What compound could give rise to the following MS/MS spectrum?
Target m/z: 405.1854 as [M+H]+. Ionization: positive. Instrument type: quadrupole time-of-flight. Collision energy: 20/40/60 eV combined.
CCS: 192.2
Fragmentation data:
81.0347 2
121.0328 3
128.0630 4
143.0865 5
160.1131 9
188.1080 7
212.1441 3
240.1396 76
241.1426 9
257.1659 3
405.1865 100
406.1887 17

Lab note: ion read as [M+H]+, so M = 405.1854 - 1.0073 = 404.1781 Da.
Filtering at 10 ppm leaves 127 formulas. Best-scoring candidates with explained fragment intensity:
C16H23F3N6O3 -0.6 ppm, 88%
C14H28N8O2S2 +1.1 ppm, 88%
C21H28N2O4S +2.8 ppm, 88%
Fragment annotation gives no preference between C21H28N2O4S and C16H23F3N6O3; C21H28N2O4S is the formula (+2.8 ppm, RDBE 9).
Taking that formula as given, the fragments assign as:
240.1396 C16H18NO+, loss of C5H11NO3S
188.1080 C12H14NO+, loss of C9H15NO3S
160.1131 C11H14N+, loss of C10H15NO4S
121.0328 C4H9O2S+, loss of C17H20N2O2
Fragment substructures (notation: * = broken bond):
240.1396 *CCCC(*)c1nc(-c2ccccc2)c(C(C)C)o1
188.1080 *c1nc(-c2ccccc2)c(C(C)C)o1
121.0328 *CCCS(C)(=O)=O
The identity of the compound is CC(C)c1oc(C2CCCN2C(=O)CCCS(C)(=O)=O)nc1-c1ccccc1, formula C21H28N2O4S.
